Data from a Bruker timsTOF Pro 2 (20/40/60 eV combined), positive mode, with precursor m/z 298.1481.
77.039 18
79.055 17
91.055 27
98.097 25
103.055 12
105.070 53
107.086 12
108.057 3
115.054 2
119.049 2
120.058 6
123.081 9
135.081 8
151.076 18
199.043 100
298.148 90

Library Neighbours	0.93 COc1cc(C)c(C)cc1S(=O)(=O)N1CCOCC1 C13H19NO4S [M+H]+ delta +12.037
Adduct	[M+H]+
Neutral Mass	297.1399
Formula	C15H23NO3S
Fragments	199.043 C9H11O3S+, 107.086 C8H11+, 105.070 C8H9+, 103.055 C8H7+, 98.097 C6H12N+, 91.055 C7H7+, 79.055 C6H7+, 77.039 C6H5+
Diagnostic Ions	77.039 = phenyl
Rdbe	5
Smiles	COc1cc(C)c(C)cc1S(=O)(=O)N1CCCCCC1
